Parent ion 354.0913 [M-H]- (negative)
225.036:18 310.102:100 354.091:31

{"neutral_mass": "355.0991", "formula": "C18H17N3O3S", "rdbe": "12", "smiles": "n1ccc(C=Cc2nc3ccc(C(=O)O)cc3s2)n1C1CCOCC1", "name": "2-{2-[1-(oxan-4-yl)-1H-pyrazol-5-yl]ethenyl}-1,3-benzothiazole-6-carboxylic acid", "instrument": "Bruker timsTOF Pro 2", "collision_energy": "stepped 20/40/60 eV", "ccs": "275.8"}
